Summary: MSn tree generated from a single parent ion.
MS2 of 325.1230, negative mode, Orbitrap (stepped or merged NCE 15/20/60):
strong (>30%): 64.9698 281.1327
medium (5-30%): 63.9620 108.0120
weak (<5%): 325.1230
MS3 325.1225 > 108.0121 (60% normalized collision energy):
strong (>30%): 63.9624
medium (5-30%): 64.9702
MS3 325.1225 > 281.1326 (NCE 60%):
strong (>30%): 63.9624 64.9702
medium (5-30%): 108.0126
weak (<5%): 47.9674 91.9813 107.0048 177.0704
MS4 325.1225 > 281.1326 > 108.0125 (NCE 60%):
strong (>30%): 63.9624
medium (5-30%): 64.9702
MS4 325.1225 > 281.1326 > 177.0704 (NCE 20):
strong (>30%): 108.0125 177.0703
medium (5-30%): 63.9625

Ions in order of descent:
C15H21N2O4S- -(C13H15NO2)-> C2H6NO2S-
C15H21N2O4S- -(CO2)-> C14H21N2O2S- -(C12H15N)-> C2H6NO2S-
C15H21N2O4S- -(CO2)-> C14H21N2O2S- -(C8H8)-> C6H13N2O2S-
{"adduct": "[M-H]-", "formula": "C15H22N2O4S", "smiles": "CCNS(=O)(=O)C1CCN(C(C(=O)O)c2ccccc2C)C1"}
